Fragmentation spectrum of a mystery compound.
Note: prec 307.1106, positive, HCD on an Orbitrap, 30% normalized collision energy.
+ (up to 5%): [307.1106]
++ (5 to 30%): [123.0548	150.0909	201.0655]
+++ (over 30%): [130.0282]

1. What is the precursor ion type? [M+H]+
2. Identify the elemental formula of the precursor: C15H19N2O3S+
3. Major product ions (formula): 130.0282 C8H4NO+
4. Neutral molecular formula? C15H18N2O3S
5. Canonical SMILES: C(#N)c1ccc(C(=O)N2CC(S(=O)(=O)CC(C)C)C2)cc1
